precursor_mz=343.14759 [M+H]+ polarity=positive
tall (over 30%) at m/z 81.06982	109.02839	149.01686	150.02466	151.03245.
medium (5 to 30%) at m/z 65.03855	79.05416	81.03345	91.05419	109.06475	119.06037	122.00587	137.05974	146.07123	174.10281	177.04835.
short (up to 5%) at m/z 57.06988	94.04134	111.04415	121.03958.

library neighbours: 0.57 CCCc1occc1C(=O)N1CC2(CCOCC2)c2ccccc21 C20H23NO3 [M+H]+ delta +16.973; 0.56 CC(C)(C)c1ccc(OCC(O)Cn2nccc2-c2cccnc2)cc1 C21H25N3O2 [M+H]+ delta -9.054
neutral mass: 342.1402
formula: C19H22N2O2S
smiles: CCC(C)Oc1ccc(OCCSc2nc3ccccc3[nH]2)cc1
instrument: Orbitrap ID-X
collision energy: 60% (normalized)
